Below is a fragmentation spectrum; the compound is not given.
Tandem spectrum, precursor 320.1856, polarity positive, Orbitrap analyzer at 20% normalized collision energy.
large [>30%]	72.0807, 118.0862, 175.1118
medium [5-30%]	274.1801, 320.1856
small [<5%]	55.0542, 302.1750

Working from [M+H]+: M = 320.1856 - 1.0073 = 319.1783 Da.
Entry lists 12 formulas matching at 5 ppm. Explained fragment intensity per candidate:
C18H25NO4 -0.1 ppm, 100%
C8H23F2N7O4 +1.1 ppm, 68%
C11H22FN7O3 +4.7 ppm, 90%
Given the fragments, C18H25NO4 is the most plausible formula (-0.1 ppm; RDBE 7).
Which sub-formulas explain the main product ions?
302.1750 C18H24NO3+, loss of water (H2O)
274.1801 C17H24NO2+, loss of formic acid (or H2O + CO) (CH2O2)
175.1118 C12H15O+, loss of C6H11NO3
118.0862 C5H12NO2+, loss of C13H14O2
72.0807 C4H10N+, loss of C14H16O4; valine immonium
Pieces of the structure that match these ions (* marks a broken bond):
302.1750 *C(=O)C(NC(=O)Cc1ccc2c(c1)CCC(C)(C)O2)C(C)C
274.1801 *C(NC(=O)Cc1ccc2c(c1)CCC(C)(C)O2)C(C)C
175.1118 *Cc1ccc2c(c1)CCC(C)(C)O2
118.0862 *NC(C(=O)O)C(C)C
Correct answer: CC(C)C(NC(=O)Cc1ccc2c(c1)CCC(C)(C)O2)C(=O)O with formula C18H25NO4
Chemical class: Organic acids and derivatives / Carboxylic acids and derivatives
